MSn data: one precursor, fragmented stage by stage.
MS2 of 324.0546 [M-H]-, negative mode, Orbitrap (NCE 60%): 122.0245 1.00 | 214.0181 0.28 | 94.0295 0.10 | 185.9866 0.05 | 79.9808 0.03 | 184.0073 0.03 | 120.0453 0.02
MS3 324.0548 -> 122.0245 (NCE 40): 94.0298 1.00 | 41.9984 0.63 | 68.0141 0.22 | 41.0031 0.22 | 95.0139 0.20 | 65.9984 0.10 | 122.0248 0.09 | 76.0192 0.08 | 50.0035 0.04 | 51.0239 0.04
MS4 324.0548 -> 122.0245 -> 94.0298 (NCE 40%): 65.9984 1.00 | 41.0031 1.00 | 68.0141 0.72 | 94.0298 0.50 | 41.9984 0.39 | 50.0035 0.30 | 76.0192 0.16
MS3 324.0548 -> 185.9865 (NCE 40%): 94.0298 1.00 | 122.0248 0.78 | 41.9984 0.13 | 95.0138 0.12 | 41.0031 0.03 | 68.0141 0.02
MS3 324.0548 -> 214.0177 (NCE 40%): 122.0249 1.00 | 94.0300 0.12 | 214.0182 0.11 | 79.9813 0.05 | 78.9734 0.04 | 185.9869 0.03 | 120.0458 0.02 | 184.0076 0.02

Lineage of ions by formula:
C14H14NO6S- -(C8H10O2)-> C6H4NO4S-
C14H14NO6S- -(C6H6O2)-> C8H8NO4S-
1. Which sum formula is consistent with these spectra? C14H15NO6S
2. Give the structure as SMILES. O=C(O)C1C=CC(NS(=O)(=O)c2ccc3c(c2)OCCO3)C1
